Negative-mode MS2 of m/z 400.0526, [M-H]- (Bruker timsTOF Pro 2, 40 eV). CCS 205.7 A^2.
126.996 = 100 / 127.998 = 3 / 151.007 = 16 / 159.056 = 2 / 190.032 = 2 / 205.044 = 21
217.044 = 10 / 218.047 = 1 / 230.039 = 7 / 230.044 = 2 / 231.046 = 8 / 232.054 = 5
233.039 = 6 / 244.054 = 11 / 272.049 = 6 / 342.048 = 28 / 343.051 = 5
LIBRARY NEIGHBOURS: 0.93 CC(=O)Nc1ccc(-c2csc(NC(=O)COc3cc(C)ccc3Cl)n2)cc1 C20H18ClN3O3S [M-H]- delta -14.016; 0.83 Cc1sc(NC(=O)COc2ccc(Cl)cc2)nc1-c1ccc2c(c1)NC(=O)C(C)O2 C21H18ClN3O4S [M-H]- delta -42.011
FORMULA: C19H16ClN3O3S
FRAGMENTS: 342.048 C17H13ClN3OS-, 272.049 C13H10N3O2S-, 230.039 C11H8N3OS-, 217.044 C11H9N2OS-, 205.044 C10H9N2OS-, 126.996 C6H4ClO-
GROUPS: amide; benzene ring; thiazole; aryl chloride
SMILES: CC(=O)Nc1ccc(-c2csc(NC(=O)COc3ccc(Cl)cc3)n2)cc1
